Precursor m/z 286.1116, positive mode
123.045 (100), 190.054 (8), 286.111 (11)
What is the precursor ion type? [M+H]+
exact_mass_neutral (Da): 285.1035
Chemical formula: C13H19NO4S
Which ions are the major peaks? 190.054 C7H12NO3S+; 123.045 C7H7O2+
Can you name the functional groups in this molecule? amide, sulfone, furan
SMILES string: Cc1cc(C)c(C(=O)N2CCC(C)S(=O)(=O)CC2)o1
Instrument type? Bruker timsTOF Pro 2
Energy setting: 20 eV
Collision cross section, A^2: 160.0
